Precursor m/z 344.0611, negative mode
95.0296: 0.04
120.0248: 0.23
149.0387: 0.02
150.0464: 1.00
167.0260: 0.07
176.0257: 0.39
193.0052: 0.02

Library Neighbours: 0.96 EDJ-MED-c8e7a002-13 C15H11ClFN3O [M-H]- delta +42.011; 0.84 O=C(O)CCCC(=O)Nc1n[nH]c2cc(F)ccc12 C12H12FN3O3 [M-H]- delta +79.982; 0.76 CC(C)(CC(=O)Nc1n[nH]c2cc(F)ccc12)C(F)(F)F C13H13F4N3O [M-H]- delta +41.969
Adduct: [M-H]-
Formula: C17H13ClFN3O2
Fragments: 120.0248 C7H3FN-
Smiles: O=C(Nc1n[nH]c2ccc(F)cc12)C1CCOc2ccc(Cl)cc21
Instrument: Orbitrap ID-X
Collision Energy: NCE 60%
